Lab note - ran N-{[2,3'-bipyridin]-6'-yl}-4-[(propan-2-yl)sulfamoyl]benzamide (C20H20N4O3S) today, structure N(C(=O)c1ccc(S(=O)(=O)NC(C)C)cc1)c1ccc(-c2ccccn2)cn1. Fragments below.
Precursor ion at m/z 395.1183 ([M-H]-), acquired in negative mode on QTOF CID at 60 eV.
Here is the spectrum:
76.031 <32>(C6H4-) 122.028 <100>(C3H8NO2S-) 139.994 <74> 168.057 <17>(C10H6N3-) 170.072 <8>(C10H8N3-) 196.052 <25>(C11H6N3O-) 198.059 <8>(C9H12NO2S-) 273.090 <39>
Ion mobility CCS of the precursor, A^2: 219.0
